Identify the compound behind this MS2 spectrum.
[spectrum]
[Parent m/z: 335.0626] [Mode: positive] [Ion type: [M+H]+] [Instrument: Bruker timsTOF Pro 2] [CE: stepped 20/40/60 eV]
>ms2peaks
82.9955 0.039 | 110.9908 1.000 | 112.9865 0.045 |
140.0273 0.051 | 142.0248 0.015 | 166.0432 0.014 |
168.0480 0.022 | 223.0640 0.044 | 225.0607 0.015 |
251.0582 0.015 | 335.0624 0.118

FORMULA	C16H15ClN2O2S
SMILES	CN(C(=O)c1cccs1)C1CCN(c2ccccc2Cl)C1=O
